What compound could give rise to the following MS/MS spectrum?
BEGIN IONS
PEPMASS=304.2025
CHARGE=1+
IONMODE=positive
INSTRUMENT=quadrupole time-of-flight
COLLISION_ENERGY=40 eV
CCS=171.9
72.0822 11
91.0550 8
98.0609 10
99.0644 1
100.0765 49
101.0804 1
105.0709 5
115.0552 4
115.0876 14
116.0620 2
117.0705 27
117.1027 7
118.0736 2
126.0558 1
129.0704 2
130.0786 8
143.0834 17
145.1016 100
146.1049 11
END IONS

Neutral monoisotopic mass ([M+H]+): 304.2025 - 1.0073 = 303.1952 Da
Even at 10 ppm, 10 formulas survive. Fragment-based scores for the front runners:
C17H25N3O2 +1.8 ppm, 90%
C14H26FN3O3 -2.0 ppm, 38%
C10H22FN9O +6.9 ppm, 76%
Assigning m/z 126.0558 as C6H8NO2+ works for C17H25N3O2; the same peak has no subformula in C10H22FN9O.
The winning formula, C17H25N3O2, shows a +1.8 ppm deviation and RDBE 7.
The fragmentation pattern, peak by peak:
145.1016 C11H13+, loss of C6H13N3O2
143.0834 C6H11N2O2+, loss of C11H15N
130.0786 C10H10+, loss of C7H16N3O2
117.0705 C9H9+, loss of C8H17N3O2
115.0876 C5H11N2O+, loss of C12H15NO
100.0765 C5H10NO+, loss of C12H16N2O
98.0609 C5H8NO+, loss of C12H18N2O
91.0550 C7H7+, loss of C10H19N3O2; benzyl/tropylium
72.0822 C4H10N+, loss of C13H16N2O2
Substructure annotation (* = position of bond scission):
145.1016 *C1CCCCc2ccccc21
143.0834 *C(=O)NCC(C)(C)C(N)=O
130.0786 *CCCCc1ccccc1*
117.0705 *CCCc1ccccc1*
Everything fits 2,2-dimethyl-3-[({6,7,8,9-tetrahydro-5H-benzo[7]annulen-5-yl}carbamoyl)amino]propanamide, C17H25N3O2, SMILES CC(C)(CNC(=O)NC1CCCCc2ccccc21)C(N)=O.
